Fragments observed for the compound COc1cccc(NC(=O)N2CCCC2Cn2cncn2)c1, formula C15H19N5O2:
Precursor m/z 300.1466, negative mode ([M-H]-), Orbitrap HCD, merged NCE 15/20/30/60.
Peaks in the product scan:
68.0249 100 C2H2N3-
107.0371 32
122.0606 30 C7H8NO-
177.0774 8 C8H9N4O-
231.1132 5 C13H15N2O2-
300.1460 29 C15H18N5O2-
